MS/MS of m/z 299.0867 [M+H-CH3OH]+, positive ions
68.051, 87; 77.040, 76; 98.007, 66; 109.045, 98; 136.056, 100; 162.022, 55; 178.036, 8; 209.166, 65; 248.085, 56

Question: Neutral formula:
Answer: C14H19FN2O4S
Question: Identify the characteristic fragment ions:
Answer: 109.045 = fluorobenzyl
Question: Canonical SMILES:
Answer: COCc1cc(CNC(=O)N2CCS(=O)(=O)CC2)ccc1F
Question: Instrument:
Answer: Bruker timsTOF Pro 2
Question: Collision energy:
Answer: 40 eV
Question: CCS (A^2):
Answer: 173.2
